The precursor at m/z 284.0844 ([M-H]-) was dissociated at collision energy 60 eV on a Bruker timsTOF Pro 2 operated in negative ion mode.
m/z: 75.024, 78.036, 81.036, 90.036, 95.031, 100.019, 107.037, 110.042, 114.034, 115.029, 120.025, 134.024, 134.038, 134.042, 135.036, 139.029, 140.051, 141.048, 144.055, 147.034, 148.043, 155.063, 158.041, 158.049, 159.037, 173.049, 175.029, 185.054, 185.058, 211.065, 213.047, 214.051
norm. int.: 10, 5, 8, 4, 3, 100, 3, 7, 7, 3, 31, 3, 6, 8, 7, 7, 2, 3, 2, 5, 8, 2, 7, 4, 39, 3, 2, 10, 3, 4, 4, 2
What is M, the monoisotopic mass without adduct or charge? 285.0914. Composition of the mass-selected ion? C15H11FN3O2-. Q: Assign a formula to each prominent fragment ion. 159.037 C9H4FN2-, 139.029 C9H3N2-, 95.031 C6H4F-, 75.024 C6H3-. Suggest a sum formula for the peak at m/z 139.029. C9H3N2-. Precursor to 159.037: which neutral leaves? C6H7NO2. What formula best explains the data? C15H12FN3O2. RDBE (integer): 11. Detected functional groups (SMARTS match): amide; benzene ring; furan; pyrazole; aryl fluoride. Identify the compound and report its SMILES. Cc1occc1C(=O)Nc1cnn(-c2ccccc2F)c1.
